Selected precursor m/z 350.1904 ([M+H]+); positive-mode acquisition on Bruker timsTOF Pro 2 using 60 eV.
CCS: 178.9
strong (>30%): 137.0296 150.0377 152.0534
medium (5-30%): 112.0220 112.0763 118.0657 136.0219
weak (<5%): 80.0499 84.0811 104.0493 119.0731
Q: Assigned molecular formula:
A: C18H27N3O2S
Q: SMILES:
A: Cc1csc(C(NC(=O)C2CCN(C(=O)C(C)C)CC2)C2CC2)n1
